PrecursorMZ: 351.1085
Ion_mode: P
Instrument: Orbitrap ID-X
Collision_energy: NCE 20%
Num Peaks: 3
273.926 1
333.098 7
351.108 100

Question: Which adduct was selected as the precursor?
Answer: [M+H]+
Question: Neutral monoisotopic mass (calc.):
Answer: 350.1015
Question: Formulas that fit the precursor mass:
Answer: C11H24Cl2N2O6 (+0.2 ppm), C10H24ClN2O7P (+0.7 ppm), C18H14N4O4 (-0.8 ppm); 54 CHNOPSFCl formulas within 5 ppm
Question: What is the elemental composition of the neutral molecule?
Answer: C18H14N4O4
Question: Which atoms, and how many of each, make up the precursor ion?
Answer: C18H15N4O4+
Question: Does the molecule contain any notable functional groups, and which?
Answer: carboxylic acid, aniline nitrogen, benzene ring, pyrimidine
Question: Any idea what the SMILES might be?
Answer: O=C(O)c1ccc(Nc2nccc(Nc3cccc(C(=O)O)c3)n2)cc1
